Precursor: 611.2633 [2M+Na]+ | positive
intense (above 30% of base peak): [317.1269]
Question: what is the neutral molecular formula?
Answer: C18H18N2O2
Question: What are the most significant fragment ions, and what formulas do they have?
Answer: 317.1269 C18H18N2NaO2+
Question: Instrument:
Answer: Bruker timsTOF Pro 2
Question: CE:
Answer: 20/40/60 eV combined
Question: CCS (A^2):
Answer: 245.1
